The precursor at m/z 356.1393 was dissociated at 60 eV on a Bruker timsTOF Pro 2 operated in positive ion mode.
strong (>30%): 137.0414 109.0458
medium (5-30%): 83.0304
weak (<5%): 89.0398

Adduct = [M+H]+
Neutral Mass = 355.1308
Candidate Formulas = C14H27ClFN3S2 (+0.4 ppm), C13H19FN7O2P (-0.5 ppm), C13H23ClFN3O5 (+2.8 ppm), C17H17F4N3O (+3.5 ppm), C10H23ClN7O3P (+8.9 ppm); 73 CHNOPSFCl formulas within 10 ppm
Formula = C17H17F4N3O
Smiles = Cc1cc(C(=O)N2CCCC(c3ncc(C(F)(F)F)[nH]3)C2)ccc1F
